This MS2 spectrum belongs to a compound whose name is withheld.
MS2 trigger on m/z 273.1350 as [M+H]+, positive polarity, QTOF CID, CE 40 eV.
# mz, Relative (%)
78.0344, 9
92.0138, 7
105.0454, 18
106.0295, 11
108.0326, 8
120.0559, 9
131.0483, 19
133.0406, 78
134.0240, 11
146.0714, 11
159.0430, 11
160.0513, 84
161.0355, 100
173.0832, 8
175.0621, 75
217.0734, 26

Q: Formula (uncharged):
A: C14H16N4O2
Q: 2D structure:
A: Cc1noc2ncc(-c3nnc(CC(C)(C)C)o3)cc12
Q: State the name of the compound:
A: 2-(2,2-dimethylpropyl)-5-{3-methyl-[1,2]oxazolo[5,4-b]pyridin-5-yl}-1,3,4-oxadiazole
